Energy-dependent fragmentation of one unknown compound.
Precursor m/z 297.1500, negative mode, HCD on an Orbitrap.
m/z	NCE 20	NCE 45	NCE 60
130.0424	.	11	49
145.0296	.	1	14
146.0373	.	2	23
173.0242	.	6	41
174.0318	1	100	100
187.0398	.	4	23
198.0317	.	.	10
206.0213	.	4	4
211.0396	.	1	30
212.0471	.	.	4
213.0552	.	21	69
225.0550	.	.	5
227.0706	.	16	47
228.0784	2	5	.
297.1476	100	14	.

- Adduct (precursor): [M-H]-
- Formula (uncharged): C19H22O3
- Assign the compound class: Lipids and lipid-like molecules > Prenol lipids > Terpene lactones
- Assigned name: Ostruthin
- Structure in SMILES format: CC(C)=CCCC(C)=CCc1cc2ccc(=O)oc2cc1O
